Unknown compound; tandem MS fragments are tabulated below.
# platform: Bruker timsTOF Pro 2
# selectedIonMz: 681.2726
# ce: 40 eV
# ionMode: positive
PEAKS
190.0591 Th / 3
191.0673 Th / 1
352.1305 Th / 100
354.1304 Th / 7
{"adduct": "[2M+Na]+", "formula": "C14H23N3O4S", "smiles": "Cc1cc(NC(=O)CN(C)S(=O)(=O)CC2CCCCC2)no1"}
